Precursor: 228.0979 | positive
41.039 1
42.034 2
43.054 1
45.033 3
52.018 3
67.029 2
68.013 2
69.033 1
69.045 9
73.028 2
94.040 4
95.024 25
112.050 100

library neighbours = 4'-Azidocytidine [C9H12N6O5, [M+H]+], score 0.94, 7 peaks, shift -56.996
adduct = [M+H]+
candidate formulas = C9H13N3O4 (+0.1 ppm), C9H19ClFNS (-2.0 ppm), C6H14FN3O5 (-5.0 ppm); 4 CHNOPSFCl formulas within 5 ppm
formula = C9H13N3O4
smiles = Nc1ccn(C2CC(O)C(CO)O2)c(=O)n1
instrument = Orbitrap ID-X
collision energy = NCE 60%
